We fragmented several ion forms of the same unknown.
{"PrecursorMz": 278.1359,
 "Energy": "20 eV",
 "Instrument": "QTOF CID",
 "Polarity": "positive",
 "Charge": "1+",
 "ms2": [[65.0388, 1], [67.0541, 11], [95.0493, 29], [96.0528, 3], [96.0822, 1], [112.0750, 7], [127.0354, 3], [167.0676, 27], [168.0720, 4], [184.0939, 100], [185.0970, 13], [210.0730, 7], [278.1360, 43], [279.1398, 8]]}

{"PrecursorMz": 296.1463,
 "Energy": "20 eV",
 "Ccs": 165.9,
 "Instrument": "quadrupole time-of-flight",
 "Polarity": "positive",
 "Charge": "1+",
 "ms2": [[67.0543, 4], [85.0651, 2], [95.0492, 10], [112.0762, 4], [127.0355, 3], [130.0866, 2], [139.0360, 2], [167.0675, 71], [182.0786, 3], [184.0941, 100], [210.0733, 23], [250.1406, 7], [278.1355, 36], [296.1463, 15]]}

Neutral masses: 295.1392 from 278.1359 as [M+H-H2O]+; 295.1390 from 296.1463 as [M+H]+.
Q: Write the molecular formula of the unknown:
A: C16H19F2NO2
Q: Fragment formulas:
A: from the [M+H-H2O]+ precursor, 210.0730 C11H10F2NO+, 184.0939 C10H12F2N+, 167.0676 C10H9F2+, 95.0493 C6H7O+, 67.0541 C5H7+
Q: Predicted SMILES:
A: O=C(NCC1(c2ccc(F)cc2F)CC1)C1(O)CCCC1
